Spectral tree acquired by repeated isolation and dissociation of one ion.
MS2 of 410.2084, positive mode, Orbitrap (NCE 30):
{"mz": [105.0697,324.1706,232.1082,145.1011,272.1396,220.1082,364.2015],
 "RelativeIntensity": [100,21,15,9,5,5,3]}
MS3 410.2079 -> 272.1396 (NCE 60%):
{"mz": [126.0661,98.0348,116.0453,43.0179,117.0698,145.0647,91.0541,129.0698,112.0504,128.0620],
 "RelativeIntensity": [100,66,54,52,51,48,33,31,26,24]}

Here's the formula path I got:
C23H28N3O4+ -(C8H10O2)-> C15H18N3O2+
Adduct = [M+H]+
Formula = C23H27N3O4
Smiles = Cc1ccc(Cn2nc(CCCc3ccc(OC(C)(C)C(=O)O)cc3)[nH]c2=O)cc1
